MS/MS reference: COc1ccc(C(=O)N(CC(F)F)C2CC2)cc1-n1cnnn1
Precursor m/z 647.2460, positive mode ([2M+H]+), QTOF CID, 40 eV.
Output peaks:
- DOMINANT (>30%): 175.051, 324.127
- INTERMEDIATE (5-30%): 147.056, 148.055
- MINOR (<5%): 203.056
CCS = 235.5
